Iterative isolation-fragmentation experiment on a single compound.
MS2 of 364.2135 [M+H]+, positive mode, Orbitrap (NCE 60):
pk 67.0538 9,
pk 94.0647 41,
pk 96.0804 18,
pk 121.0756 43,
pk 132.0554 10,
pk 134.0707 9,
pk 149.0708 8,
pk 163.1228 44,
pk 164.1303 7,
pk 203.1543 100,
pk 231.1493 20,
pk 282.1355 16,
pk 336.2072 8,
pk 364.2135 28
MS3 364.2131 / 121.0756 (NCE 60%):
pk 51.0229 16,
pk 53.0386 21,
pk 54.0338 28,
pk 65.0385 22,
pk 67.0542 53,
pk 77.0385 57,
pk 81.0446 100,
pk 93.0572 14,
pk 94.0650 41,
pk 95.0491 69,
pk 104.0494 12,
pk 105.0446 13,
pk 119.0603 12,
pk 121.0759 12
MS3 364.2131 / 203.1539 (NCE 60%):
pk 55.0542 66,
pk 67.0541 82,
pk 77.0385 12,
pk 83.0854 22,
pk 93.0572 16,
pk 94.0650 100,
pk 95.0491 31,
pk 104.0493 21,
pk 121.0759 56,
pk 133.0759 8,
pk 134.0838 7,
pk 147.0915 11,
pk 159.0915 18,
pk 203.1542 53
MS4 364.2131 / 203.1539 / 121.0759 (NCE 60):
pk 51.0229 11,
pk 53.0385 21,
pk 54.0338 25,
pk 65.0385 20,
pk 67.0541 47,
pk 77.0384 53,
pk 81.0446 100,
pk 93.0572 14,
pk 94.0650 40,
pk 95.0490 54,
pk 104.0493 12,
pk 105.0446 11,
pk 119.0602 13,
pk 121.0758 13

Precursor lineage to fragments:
C21H26N5O+, minus C14H17N3O gives C7H9N2+
C21H26N5O+, minus C8H7N3O gives C13H19N2+, minus C6H10 gives C7H9N2+
FORMULA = C21H25N5O
SMILES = O=C(Nc1ccc2[nH]ncc2c1)C1CCn2c(cnc2C2CCCCC2)C1
